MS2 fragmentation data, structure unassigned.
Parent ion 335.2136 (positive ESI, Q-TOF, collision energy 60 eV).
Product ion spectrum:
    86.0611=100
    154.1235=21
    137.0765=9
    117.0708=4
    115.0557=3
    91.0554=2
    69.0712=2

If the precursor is [M+H]+, then M = 335.2136 - 1.0073 = 334.2063 Da.
My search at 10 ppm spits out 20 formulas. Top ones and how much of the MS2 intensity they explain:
C19H27FN2O2 +2.0 ppm, 100%
C11H26N8O4 -4.1 ppm, 94%
C12H24F2N8O +6.6 ppm, 100%
Coverage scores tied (C19H27FN2O2, C12H24F2N8O); formula set to C19H27FN2O2 (+2.0 ppm, RDBE 7).
Annotated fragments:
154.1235 C9H16NO+, loss of C10H12FNO
137.0765 C9H10F+, loss of C10H18N2O2
86.0611 C4H8NO+, loss of C15H20FNO
Confirmed: Cc1cc(F)ccc1CCNC(=O)C1COCCN1C1CCCC1 (C19H27FN2O2).
